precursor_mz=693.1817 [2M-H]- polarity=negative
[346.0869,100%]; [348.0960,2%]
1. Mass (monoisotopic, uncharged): 347.0940
2. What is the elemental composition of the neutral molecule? C16H17N3O4S
3. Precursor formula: C32H33N6O8S2-
4. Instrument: Bruker timsTOF Pro 2
5. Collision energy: 20 eV
6. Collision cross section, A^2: 252.2
